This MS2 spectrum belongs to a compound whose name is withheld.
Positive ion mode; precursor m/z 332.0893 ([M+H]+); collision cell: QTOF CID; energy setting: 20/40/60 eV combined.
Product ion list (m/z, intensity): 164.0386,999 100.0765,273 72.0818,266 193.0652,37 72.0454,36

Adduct [M+H]+ -> M = 332.0893 - 1.0073 = 331.0820 Da
Formula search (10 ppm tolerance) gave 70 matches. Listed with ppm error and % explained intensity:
C16H9N7O2 +0.8 ppm, 100%
C10H16F3N3O4S +2.0 ppm, 100%
C15H13N3O6 +4.8 ppm, 100%
Fragment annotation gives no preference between C10H16F3N3O4S and C16H9N7O2; C10H16F3N3O4S is the formula (+2.0 ppm, RDBE 3).
Formulas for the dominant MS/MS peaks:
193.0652 C6H13N2O3S+, loss of C4H4F3NO
164.0386 C5H10NO3S+, loss of C5H7F3N2O
100.0765 C5H10NO+, loss of C5H7F3N2O3S
72.0818 C4H10N+, loss of C6H7F3N2O4S
72.0454 C3H6NO+, loss of C7H11F3N2O3S
Our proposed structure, CC(C(=O)N(C)C)S(=O)(=O)N1CC(=O)N(CC(F)(F)F)C1, matches the formula C10H16F3N3O4S.
